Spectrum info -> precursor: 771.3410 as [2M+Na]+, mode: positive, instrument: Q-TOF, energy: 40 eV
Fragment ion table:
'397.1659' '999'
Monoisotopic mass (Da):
374.1754
Which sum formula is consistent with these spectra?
C19H23FN4O3
